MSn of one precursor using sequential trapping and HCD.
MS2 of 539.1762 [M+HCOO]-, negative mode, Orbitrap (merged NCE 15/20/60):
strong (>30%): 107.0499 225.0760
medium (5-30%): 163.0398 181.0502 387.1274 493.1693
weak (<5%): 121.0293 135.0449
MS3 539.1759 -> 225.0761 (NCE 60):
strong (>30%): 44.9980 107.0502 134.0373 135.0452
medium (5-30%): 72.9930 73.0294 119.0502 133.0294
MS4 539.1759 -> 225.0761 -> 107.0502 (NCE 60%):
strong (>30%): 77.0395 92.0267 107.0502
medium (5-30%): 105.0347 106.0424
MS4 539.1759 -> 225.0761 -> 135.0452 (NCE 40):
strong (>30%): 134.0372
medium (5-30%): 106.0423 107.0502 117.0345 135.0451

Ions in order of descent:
C25H31O13- -(C14H18O8)-> C11H13O5- -(C4H6O4)-> C7H7O-
C25H31O13- -(C14H18O8)-> C11H13O5- -(C3H6O3)-> C8H7O2-
- From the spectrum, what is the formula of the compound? C24H30O11
- Please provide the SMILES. CC(O)C(O)(Cc1ccc(O)cc1)C(=O)OCc1ccc(OC2OC(CO)C(O)C(O)C2O)cc1
- State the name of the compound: challenge-204
